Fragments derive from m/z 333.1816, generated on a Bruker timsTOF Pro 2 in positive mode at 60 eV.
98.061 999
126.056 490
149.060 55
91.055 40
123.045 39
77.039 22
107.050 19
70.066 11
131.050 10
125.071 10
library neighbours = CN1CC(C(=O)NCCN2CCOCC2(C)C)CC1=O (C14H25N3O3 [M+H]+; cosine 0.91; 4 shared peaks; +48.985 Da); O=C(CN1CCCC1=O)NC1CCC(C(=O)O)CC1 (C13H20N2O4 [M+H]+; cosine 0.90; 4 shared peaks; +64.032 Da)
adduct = [M+H]+
formula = C18H24N2O4
fragments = 149.060 C9H9O2+, 126.056 C6H8NO2+, 123.045 C7H7O2+, 98.061 C5H8NO+, 91.055 C7H7+
rdbe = 8
smiles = O=C1CC(C(=O)NCCOc2cccc3c2OC(C)(C)C3)CN1C
